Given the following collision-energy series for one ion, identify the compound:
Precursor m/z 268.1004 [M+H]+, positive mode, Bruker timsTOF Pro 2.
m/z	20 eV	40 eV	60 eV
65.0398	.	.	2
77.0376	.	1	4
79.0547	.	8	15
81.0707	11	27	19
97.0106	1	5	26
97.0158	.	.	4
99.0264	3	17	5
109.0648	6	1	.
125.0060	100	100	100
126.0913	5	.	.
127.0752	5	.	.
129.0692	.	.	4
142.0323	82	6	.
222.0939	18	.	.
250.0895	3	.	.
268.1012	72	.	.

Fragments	222.0939 C12H16NOS+, 142.0323 C6H8NOS+, 125.0060 C6H5OS+, 99.0264 C5H7S+, 97.0106 C5H5S+, 81.0707 C6H9+, 79.0547 C6H7+
Formula	C13H17NO3S
Smiles	OC(=O)C1CCC(NC(=O)c2sccc2C)CC1
